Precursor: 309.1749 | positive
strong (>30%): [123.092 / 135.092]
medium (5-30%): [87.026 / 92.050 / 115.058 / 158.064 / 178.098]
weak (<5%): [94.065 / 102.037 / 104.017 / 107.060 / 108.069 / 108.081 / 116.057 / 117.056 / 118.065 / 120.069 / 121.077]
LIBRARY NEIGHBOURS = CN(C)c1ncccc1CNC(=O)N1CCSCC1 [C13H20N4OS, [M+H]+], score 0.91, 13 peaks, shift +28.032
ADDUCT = [M+H]+
FORMULA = C15H24N4OS
FRAGMENTS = 178.098 C9H12N3O+, 135.092 C8H11N2+, 123.092 C7H11N2+, 115.058 C6H11S+, 92.050 C6H6N+
RDBE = 6
SMILES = CC1SCCN(C(=O)NCc2cccnc2N(C)C)C1C
INSTRUMENT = Bruker timsTOF Pro 2
COLLISION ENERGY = 40 eV
CCS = 174.7
